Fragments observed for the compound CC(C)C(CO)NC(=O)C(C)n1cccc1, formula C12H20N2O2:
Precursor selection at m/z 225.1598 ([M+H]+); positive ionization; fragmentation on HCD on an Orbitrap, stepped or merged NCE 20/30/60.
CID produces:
{67.0538, 3} [C5H7+]  {69.0695, 2} [C5H9+]  {86.0961, 7} [C5H12N+]  {93.0568, 2} [C6H7N+]  {94.0647, 100} [C6H8N+]  {96.0438, 8} [C5H6NO+]
{104.1066, 5} [C5H14NO+]  {139.0863, 4} [C7H11N2O+]  {151.0863, 3} [C8H11N2O+]  {207.1492, 6} [C12H19N2O+]  {225.1598, 26} [C12H21N2O2+]
